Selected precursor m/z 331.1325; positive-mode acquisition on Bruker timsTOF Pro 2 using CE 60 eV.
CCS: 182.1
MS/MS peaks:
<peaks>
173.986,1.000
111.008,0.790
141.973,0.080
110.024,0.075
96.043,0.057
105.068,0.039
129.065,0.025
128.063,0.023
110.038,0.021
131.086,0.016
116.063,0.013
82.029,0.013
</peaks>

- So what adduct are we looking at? [M+H]+
- So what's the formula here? C14H22N2O5S
- What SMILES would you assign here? CCC1(O)CN(C(=O)c2ccc(S(=O)(=O)NC(C)(C)C)o2)C1
